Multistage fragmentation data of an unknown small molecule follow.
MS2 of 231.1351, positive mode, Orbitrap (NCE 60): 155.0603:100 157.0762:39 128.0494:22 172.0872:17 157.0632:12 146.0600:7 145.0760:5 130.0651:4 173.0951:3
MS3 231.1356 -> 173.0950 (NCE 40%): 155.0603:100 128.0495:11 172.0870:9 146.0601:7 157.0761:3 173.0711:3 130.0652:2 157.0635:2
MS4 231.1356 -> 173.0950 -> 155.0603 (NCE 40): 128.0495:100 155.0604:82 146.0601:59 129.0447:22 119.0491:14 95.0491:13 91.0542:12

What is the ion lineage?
C11H15N6+ -(CH4N3)-> C10H11N3+ -(H4N)-> C10H7N2+
1. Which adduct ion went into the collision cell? [M+H]+
2. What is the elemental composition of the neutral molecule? C11H14N6
3. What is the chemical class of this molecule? Benzenoids > Indanes
4. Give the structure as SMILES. N=C(N)c1cccc2c1CCC2=NN=C(N)N
5. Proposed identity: Sardomozide
